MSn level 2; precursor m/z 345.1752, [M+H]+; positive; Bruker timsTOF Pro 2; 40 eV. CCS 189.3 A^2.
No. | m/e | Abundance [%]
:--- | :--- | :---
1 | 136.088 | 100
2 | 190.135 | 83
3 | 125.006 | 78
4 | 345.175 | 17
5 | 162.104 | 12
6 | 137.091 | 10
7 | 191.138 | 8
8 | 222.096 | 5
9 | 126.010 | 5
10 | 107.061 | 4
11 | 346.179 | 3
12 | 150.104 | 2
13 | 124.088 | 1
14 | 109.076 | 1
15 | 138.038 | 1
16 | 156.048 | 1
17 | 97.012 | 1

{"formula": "C18H24N4OS", "groups": "amide, aniline nitrogen, piperidine, thiophene, pyrimidine", "smiles": "Cc1cc(N2CCC(N(C)C(=O)c3ccc(C)s3)CC2)nc(C)n1"}
